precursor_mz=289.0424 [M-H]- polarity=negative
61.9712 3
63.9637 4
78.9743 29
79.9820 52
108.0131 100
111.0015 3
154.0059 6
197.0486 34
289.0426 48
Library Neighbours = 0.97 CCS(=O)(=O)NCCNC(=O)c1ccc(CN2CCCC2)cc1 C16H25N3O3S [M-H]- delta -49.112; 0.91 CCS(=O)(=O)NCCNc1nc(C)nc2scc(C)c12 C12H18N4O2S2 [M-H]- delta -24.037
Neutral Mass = 290.0492
Candidate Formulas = C11H13Cl2FN4 (-1.6 ppm), C11H15ClN2O3S (+1.7 ppm), C9H12ClFN6S (-6.9 ppm); 60 CHNOPSFCl formulas within 10 ppm
Formula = C11H15ClN2O3S
Fragments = 197.0486 C9H10ClN2O-; 154.0059 C7H5ClNO-; 108.0131 C2H6NO2S-; 79.9820 H2NO2S-; 78.9743 HNO2S-; 63.9637 O2S-; 61.9712 NOS-
Smiles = CCS(=O)(=O)NCCNC(=O)c1ccc(Cl)cc1
Instrument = Bruker timsTOF Pro 2
Collision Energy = stepped 20/40/60 eV
Ccs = 164.4
